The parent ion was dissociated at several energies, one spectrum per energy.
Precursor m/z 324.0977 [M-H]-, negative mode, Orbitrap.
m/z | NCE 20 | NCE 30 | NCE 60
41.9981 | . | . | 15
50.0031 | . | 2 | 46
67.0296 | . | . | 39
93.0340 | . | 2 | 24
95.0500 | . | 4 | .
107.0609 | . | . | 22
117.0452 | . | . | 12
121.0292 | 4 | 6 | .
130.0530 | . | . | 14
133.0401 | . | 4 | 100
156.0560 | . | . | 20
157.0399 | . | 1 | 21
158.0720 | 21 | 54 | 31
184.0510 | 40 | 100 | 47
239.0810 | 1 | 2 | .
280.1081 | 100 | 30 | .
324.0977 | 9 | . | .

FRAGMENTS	280.1081 C16H14N3O2-, 184.0510 C10H6N3O-, 158.0720 C9H8N3-, 157.0399 C9H5N2O-, 156.0560 C9H6N3-, 93.0340 C6H5O-, 67.0296 C3H3N2-, 50.0031 C3N-
FORMULA	C17H15N3O4
SMILES	Cc1ccc(CC(=O)Nc2cccc(-n3ccc(C(=O)O)n3)c2)o1
